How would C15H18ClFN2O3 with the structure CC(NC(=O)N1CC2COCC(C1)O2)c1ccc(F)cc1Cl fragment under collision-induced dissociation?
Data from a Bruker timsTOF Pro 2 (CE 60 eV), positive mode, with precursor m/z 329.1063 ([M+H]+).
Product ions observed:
BIG PEAKS, above 30% of base peak	130.0868 [C6H12NO2+]
MID-SIZE PEAKS, 5-30%	70.0659 [C4H8N+],86.0609 [C4H8NO+],101.0392,121.0454 [C8H6F+],137.0159,157.0219 [C8H7ClF+]
SMALL PEAKS, below 5%	75.0237,95.0299 [C6H4F+],100.0764 [C5H10NO+],129.0452
CCS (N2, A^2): 170.3
